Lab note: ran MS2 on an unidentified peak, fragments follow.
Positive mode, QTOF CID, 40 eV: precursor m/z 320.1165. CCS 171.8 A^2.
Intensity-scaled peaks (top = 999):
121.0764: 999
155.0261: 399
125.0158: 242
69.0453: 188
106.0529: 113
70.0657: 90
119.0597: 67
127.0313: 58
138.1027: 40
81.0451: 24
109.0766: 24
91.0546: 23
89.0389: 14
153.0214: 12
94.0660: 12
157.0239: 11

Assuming [M+H]+, what neutral mass results? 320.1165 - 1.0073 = 319.1092 Da.
Formula: C16H18ClN3O2, +1.5 ppm, RDBE 9 (one of 56 candidates at 10 ppm).
Major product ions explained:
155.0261 C8H8ClO+, loss of C8H11N3O
138.1027 C7H12N3+, loss of C9H7ClO2
127.0313 C7H8Cl+, loss of C9H11N3O2
125.0158 C7H6Cl+, loss of C9H13N3O2; chlorobenzyl
121.0764 C7H9N2+, loss of C9H10ClNO2
119.0597 C7H7N2+, loss of C9H12ClNO2
106.0529 C6H6N2+, loss of C10H13ClNO2
70.0657 C4H8N+, loss of C12H11ClN2O2; pyrrolinium (proline/pyrrolidine immonium)
69.0453 C3H5N2+, loss of C13H14ClNO2
Q: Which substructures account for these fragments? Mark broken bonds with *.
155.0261 *Cc1c(Cl)cccc1OC
138.1027 *N1CCCC1c1ncc[nH]1
127.0313 *Cc1c(*)cccc1Cl
125.0158 *Cc1c(*)cccc1Cl
Match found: C16H18ClN3O2 / COc1cccc(Cl)c1CC(=O)N1CCCC1c1ncc[nH]1
